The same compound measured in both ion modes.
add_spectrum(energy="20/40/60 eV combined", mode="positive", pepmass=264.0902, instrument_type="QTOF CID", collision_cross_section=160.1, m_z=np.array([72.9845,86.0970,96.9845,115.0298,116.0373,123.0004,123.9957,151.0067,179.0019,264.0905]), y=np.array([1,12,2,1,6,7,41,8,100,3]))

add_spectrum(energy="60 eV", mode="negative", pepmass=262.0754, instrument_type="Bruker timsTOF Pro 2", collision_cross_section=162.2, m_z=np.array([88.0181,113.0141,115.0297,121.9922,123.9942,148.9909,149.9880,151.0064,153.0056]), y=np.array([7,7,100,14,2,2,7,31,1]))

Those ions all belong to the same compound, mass 263.0829 from 264.0902 as [M+H]+; 263.0827 from 262.0754 as [M-H]-.
Formula: C13H14ClN3O
Fragments: from the [M-H]- precursor, 151.0064 C7H4ClN2-; 115.0297 C7H3N2-; 113.0141 C7HN2-
Smiles: CCC1(NC(=O)c2n[nH]c3ccc(Cl)cc23)CC1
Name: 5-chloro-N-(1-ethylcyclopropyl)-1H-indazole-3-carboxamide
